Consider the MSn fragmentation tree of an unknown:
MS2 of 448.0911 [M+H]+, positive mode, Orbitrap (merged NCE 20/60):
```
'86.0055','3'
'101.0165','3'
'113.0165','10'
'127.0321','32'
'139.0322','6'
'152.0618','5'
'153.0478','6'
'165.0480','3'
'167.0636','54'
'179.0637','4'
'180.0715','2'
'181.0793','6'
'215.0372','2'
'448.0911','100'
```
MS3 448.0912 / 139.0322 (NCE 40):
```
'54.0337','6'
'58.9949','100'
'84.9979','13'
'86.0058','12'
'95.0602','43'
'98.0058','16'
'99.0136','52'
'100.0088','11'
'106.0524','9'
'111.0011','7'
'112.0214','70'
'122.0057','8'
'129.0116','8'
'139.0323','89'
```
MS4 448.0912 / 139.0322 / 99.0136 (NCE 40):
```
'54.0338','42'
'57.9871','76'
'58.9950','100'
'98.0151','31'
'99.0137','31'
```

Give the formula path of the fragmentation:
C21H23ClN3O2S2+, minus C15H16ClNO2S gives C6H7N2S+, minus C2H2N gives C4H5NS+
Which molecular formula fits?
C21H22ClN3O2S2
Tentative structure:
O=S(=O)(NCC1CCCN(c2nccs2)C1)c1cccc(-c2ccc(Cl)cc2)c1
